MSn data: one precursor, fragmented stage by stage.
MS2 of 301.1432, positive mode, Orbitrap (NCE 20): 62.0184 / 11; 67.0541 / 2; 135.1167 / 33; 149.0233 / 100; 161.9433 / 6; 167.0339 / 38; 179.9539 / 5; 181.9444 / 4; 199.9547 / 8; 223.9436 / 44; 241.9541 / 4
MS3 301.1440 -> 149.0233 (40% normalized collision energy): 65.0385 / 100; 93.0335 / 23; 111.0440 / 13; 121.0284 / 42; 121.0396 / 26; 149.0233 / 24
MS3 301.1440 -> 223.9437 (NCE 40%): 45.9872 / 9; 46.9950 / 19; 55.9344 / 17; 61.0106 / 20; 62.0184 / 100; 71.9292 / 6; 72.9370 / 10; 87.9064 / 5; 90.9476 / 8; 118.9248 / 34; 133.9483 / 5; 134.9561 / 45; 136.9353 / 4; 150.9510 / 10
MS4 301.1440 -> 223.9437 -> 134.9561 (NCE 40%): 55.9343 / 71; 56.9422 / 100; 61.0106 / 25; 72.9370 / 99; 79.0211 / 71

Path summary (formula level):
C18H21O4+ -(C10H16O)-> C8H5O3+
Adduct: [M+H]+
Formula: C18H20O4
Smiles: O=C(O)c1ccccc1C(=O)OC1CC2CC1C1CCCC21
